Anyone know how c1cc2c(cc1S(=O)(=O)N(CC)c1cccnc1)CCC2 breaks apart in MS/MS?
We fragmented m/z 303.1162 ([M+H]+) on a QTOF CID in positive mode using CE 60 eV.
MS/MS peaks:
78.034 <0.033>; 79.042 <0.067>; 80.049 <0.085>; 107.061 <1.000>; 121.076 <0.029>
